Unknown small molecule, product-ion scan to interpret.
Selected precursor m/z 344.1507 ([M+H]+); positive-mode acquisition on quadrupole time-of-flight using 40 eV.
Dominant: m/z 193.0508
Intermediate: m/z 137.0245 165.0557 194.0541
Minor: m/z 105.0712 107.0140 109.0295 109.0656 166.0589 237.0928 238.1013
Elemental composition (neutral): C19H21NO5. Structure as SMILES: c1(COC)ccccc1CNC(=O)c1cc(OC)c2c(c1)OCCO2. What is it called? 8-methoxy-N-{[2-(methoxymethyl)phenyl]methyl}-2,3-dihydro-1,4-benzodioxine-6-carboxamide.
